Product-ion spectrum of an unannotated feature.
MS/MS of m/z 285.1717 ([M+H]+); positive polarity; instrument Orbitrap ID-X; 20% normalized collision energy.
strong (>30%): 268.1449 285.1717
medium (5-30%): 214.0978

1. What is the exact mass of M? 284.1637
2. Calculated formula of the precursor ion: C16H21N4O+
3. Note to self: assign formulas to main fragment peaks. 268.1449 C16H18N3O+, 214.0978 C12H12N3O+
4. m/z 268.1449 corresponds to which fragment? C16H18N3O+
5. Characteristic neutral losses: H3N (ammonia) to 268.1449
6. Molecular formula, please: C16H20N4O
7. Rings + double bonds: 9
8. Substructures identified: methoxy; primary amine; benzene ring; piperidine; pyrimidine
9. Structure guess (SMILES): COc1ccc(-c2ccnc(N3CCC(N)CC3)n2)cc1
